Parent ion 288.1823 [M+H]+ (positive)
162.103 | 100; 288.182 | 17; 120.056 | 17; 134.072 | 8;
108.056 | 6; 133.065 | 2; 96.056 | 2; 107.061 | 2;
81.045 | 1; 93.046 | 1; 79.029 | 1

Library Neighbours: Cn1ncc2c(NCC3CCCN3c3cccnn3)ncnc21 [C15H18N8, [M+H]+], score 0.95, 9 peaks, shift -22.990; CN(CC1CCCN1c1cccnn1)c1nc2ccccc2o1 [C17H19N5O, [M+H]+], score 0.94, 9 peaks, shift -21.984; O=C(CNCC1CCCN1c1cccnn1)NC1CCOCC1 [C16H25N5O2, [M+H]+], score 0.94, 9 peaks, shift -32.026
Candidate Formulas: C7H23ClFN9 (+0.4 ppm), C15H21N5O (+1.4 ppm), C14H26ClN3O (-4.9 ppm), C10H21F4N5 (+6.0 ppm), C14H25NO5 (+6.1 ppm); 9 CHNOPSFCl formulas within 10 ppm
Formula: C15H21N5O
Smiles: Cc1cc(CN(C)CC2CCCN2c2cccnn2)on1
Name: methyl[(3-methyl-1,2-oxazol-5-yl)methyl]{[1-(pyridazin-3-yl)pyrrolidin-2-yl]methyl}amine
Instrument: Bruker timsTOF Pro 2
Collision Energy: stepped 20/40/60 eV
Ccs: 160.9
